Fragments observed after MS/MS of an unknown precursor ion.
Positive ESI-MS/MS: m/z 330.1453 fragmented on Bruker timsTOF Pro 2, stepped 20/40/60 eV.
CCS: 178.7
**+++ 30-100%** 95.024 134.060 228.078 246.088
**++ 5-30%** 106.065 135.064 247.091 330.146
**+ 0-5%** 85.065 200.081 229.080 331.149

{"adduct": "[M+H]+", "neutral_mass": "329.1376", "formula": "C17H19N3O4", "rdbe": "10", "name": "2-methyl-5-[1-(oxan-4-yl)-1H-pyrazole-3-amido]benzoic acid", "smiles": "C1COCCC1n1ccc(C(=O)Nc2ccc(C)c(C(=O)O)c2)n1"}
